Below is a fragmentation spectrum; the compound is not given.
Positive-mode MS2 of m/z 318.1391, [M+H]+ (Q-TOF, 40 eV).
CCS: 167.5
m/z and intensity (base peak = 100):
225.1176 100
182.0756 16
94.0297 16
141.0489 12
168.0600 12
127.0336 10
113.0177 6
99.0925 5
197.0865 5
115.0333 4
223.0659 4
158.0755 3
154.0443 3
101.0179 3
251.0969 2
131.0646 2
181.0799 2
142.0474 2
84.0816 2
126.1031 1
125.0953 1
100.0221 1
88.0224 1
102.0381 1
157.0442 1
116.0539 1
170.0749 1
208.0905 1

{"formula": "C15H19N5OS", "smiles": "O=C(c1ccc[nH]1)N1CCCN(c2nc(C3CC3)ns2)CC1"}
